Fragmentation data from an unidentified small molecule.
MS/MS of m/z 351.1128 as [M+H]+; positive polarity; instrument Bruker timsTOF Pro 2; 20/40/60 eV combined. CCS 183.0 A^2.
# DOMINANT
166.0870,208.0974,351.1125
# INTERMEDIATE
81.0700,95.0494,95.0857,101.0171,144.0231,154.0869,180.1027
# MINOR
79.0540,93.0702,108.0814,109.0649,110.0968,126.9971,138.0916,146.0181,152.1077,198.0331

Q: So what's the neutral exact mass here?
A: 350.1049
Q: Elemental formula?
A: C15H18N4O4S
Q: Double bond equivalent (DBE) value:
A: 9
Q: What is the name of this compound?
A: 2-[3-(1,3-dioxo-octahydro-1H-isoindol-2-yl)propanamido]-1,3-thiazole-5-carboxamide
Q: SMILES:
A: NC(=O)c1cnc(NC(=O)CCN2C(=O)C3CCCCC3C2=O)s1
